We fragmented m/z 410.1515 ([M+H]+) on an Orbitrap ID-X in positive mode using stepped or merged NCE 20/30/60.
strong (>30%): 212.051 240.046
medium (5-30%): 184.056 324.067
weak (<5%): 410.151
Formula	C22H20FN3O4
Smiles	N1(C(=O)C2(O)CC2)CCN(C(=O)c2ccc(-c3nc4ccc(F)cc4o3)cc2)CC1
